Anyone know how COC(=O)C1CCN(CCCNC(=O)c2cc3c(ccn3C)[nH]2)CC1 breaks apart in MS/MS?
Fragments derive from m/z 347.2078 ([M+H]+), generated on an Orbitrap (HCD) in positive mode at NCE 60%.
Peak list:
strong (>30%): 147.0549 [C8H7N2O+]
medium (5-30%): 92.0491 [C6H6N+] 119.0600 [C7H7N2+] 156.1015 [C8H14NO2+] 184.1331 [C10H18NO2+]
weak (<5%): 58.0649 [C3H8N+] 113.0593 [C6H9O2+] 121.0757 [C7H9N2+] 167.1178 [C9H15N2O+] 195.1126 [C10H15N2O2+] 204.1131 [C11H14N3O+] 227.1391 [C11H19N2O3+]
